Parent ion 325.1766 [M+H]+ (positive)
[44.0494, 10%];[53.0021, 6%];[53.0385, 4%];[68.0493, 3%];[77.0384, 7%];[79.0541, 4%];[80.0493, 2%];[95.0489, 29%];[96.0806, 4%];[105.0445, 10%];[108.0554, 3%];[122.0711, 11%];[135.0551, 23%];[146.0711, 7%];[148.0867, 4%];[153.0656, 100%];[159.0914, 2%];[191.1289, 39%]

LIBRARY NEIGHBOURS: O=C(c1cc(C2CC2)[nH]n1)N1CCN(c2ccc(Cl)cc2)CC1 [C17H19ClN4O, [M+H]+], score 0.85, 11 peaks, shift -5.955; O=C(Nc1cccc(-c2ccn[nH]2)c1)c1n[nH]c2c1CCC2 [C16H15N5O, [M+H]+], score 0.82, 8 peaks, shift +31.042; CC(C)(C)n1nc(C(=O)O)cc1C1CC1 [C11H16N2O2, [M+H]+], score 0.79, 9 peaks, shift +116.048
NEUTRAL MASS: 324.1699
FORMULA: C17H20N6O
RDBE: 11
SMILES: O=C(c1cc(C2CC2)[nH]n1)N1CC2CN(c3ncccn3)CC2C1
INSTRUMENT: Orbitrap ID-X
COLLISION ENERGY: NCE 60%
